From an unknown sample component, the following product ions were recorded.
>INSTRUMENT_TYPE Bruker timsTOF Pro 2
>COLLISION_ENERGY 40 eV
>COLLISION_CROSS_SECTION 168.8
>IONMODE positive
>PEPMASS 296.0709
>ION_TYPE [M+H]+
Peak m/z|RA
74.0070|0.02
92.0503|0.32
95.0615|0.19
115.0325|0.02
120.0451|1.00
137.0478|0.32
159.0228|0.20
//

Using [M+H]+, the arithmetic 296.0709 - 1.0073 gives 295.0636 Da for M.
Elemental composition C12H13N3O4S (+3.2 ppm, RDBE 8), picked from 51 formulas within 10 ppm.
Explaining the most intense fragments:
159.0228 C5H7N2O2S+, loss of C7H7NO2
137.0478 C7H7NO2+, loss of C5H7N2O2S
120.0451 C7H6NO+, loss of C5H8N2O3S
95.0615 C5H7N2+, loss of C7H7NO4S
92.0503 C6H6N+, loss of C6H8N2O4S
Formula C12H13N3O4S - structure Cc1nc(S(=O)(=O)Nc2ccc(C(=O)O)cc2)cn1C.
